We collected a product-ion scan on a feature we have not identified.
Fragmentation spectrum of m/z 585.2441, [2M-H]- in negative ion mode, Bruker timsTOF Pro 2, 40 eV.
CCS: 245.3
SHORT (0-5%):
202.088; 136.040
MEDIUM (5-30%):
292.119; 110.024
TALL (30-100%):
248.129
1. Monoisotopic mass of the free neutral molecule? 293.1263
2. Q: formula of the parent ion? C30H37N2O10-
3. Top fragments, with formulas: 292.119 C15H18NO5-; 248.129 C14H18NO3-; 110.024 C5H4NO2-
4. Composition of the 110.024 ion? C5H4NO2-
5. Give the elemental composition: C15H19NO5
6. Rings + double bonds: 7
7. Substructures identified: carboxylic acid, amide, furan
8. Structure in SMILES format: CCOC1CC(NC(=O)c2ccc(C(=O)O)o2)C12CCC2
